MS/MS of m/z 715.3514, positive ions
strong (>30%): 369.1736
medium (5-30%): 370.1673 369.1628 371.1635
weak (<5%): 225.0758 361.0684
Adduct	[2M+Na]+
Formula	C18H23FN4O2
Groups	amide; tertiary amine; nitrile; benzene ring; piperidine; aryl fluoride
Smiles	N(CC)(Cc1ccc(C#N)cc1F)C(=O)CN1CCC(C(N)=O)CC1
Instrument	Bruker timsTOF Pro 2
Collision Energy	40 eV
Ccs	252.8
